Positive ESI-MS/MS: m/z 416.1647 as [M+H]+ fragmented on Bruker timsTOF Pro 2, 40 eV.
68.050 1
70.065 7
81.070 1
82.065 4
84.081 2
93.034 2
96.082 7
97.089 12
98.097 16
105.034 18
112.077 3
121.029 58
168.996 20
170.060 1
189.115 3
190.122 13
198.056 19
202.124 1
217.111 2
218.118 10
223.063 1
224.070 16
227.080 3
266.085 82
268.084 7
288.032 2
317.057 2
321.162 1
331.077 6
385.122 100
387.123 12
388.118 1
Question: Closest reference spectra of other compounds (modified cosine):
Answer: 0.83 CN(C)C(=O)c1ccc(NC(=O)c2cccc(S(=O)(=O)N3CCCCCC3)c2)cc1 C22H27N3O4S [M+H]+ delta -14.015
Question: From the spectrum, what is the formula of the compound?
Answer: C21H25N3O4S
Question: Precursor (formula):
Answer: C21H26N3O4S+
Question: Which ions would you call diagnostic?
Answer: 105.034 = benzoyl
Question: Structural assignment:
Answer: CNC(=O)c1ccc(NC(=O)c2cccc(S(=O)(=O)N3CCCCCC3)c2)cc1
